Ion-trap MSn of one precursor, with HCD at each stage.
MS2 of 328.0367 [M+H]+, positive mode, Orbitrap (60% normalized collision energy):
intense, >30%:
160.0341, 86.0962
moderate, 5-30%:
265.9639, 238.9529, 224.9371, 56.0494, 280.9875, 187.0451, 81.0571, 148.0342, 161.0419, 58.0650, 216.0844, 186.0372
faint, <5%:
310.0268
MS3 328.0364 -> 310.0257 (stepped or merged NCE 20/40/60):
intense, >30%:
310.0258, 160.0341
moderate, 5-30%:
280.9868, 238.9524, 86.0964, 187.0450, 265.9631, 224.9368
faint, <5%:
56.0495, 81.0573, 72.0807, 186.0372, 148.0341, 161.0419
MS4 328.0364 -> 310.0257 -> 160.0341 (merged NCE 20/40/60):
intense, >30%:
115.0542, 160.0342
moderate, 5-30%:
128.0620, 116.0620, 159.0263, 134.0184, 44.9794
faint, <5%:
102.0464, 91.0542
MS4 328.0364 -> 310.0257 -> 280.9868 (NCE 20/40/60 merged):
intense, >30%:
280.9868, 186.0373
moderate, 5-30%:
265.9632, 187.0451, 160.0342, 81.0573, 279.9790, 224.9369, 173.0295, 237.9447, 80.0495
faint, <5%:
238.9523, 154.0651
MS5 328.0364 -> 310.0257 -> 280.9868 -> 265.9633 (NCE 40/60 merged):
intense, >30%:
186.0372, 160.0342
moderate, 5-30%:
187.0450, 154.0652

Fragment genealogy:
C14H19BrNOS+ -(H2O)-> C14H17BrNS+ -(C4H9BrN)-> C10H8S+
C14H19BrNOS+ -(H2O)-> C14H17BrNS+ -(C2H5)-> C12H12BrNS+ -(CH3)-> C11H9BrNS+
{"formula": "C14H18BrNOS", "smiles": "CCN(CC)CC(O)c1cc2cc(Br)ccc2s1"}
